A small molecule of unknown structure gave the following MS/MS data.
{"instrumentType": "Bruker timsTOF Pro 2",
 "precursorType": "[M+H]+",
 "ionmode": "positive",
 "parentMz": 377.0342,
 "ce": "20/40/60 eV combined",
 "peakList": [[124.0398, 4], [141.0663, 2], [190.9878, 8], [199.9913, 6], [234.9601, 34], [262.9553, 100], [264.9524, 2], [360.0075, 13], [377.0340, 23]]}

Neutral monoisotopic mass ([M+H]+): 377.0342 - 1.0073 = 376.0269 Da
Accurate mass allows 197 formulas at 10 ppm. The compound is C15H12ClF3N2O2S (+2.4 ppm, 9 rings plus double bonds).
Explaining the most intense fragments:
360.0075 C15H10ClF3NO2S+, loss of ammonia (H3N)
262.9553 C10H3ClF3OS+, loss of C5H10N2O
234.9601 C9H3ClF3S+, loss of C6H10N2O2
124.0398 C6H6NO2+, loss of C9H7ClF3NS
Structural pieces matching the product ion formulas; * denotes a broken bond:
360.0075 *C(=O)C1CCN(C(=O)c2sc3cc(C(F)(F)F)ccc3c2Cl)C1
262.9553 *C(=O)c1sc2cc(C(F)(F)F)ccc2c1Cl
234.9601 *c1sc2cc(C(F)(F)F)ccc2c1Cl
124.0398 *C(=O)C1CCN(C(*)=O)C1
Compound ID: 1-[3-chloro-6-(trifluoromethyl)-1-benzothiophene-2-carbonyl]pyrrolidine-3-carboxamide; molecular formula C15H12ClF3N2O2S; SMILES NC(=O)C1CCN(C(=O)c2sc3cc(C(F)(F)F)ccc3c2Cl)C1
